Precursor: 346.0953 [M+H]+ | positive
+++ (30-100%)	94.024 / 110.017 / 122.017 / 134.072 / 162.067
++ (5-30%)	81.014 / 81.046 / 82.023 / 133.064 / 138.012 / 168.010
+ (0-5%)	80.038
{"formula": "C15H12FN5O4", "fragments": "168.010 C7H3FNO3+", "smiles": "O=C(NCCc1nnc(-c2ccco2)[nH]1)c1ccc([N+](=O)[O-])cc1F", "instrument": "Bruker timsTOF Pro 2", "collision_energy": "60 eV", "ccs": "180.2"}
